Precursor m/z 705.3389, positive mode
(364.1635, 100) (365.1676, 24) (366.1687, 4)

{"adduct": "[2M+Na]+", "neutral_mass": "341.1739", "formula": "C19H23N3O3", "precursor_ion": "C38H46N6NaO6+", "fragments": "364.1635 C19H23N3NaO3+", "instrument": "Bruker timsTOF Pro 2", "collision_energy": "40 eV", "ccs": "253.8"}
